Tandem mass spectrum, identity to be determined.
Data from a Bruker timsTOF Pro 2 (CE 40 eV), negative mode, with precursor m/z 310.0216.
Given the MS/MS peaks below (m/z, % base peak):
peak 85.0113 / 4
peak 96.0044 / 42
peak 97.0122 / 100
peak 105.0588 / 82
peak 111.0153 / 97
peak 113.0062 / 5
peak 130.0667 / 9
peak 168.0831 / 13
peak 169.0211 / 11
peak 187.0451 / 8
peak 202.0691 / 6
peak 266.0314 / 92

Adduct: [M-H]-
Neutral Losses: CO2 (carbon dioxide) to 266.0314
Formula: C13H13NO4S2
Name: 5-methyl-2-(5-methylthiophene-2-sulfonamido)benzoic acid
Smiles: c1cc(C)sc1S(=O)(=O)Nc1ccc(C)cc1C(=O)O
